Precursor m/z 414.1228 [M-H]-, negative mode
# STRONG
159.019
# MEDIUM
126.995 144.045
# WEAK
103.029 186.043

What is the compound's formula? C21H22ClN3O4
Which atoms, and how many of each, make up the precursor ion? C21H21ClN3O4-
Determine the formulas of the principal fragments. 126.995 C6H4ClO-, 103.029 C6H3N2-
In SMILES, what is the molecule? C(c1noc2ccc(NC(=O)C(C)Oc3ccccc3Cl)cc12)N1CCOCC1
Instrument: Orbitrap ID-X
CE: 60% (normalized)
